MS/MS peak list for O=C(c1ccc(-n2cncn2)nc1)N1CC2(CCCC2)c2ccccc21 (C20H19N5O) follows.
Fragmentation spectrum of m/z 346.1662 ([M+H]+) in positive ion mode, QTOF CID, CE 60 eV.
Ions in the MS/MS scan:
130.0660 100
148.0516 93
158.0605 47
119.0485 43
172.1129 40
132.0450 36
78.0344 31
106.0293 28
209.0723 24
146.0607 23
134.0606 20
95.0243 18
156.0817 15
146.0356 15
221.0726 13
144.0813 13
118.0408 11
91.0294 10
181.0787 10
143.0738 10
Ion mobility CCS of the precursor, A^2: 195.4
